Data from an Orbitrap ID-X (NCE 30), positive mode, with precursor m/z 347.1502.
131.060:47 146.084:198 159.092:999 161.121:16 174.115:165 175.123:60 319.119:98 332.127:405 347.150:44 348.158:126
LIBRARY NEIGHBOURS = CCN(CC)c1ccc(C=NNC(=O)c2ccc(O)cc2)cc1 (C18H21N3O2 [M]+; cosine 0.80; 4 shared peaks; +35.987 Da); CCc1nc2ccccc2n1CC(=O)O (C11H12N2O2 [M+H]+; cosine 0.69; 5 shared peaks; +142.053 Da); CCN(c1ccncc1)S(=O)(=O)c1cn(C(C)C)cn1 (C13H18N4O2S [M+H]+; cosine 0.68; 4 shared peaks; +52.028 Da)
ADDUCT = [M]+
FORMULA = C17H22ClN5O
FRAGMENTS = 332.127 C16H19ClN5O+; 319.119 C15H18ClN5O+; 175.123 C11H15N2+; 174.115 C11H14N2+; 159.092 C10H11N2+; 146.084 C9H10N2+; 131.060 C8H7N2+
SMILES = CCN(CC)c1ccc(C=NNC(=O)c2c(Cl)c(C)nn2C)cc1
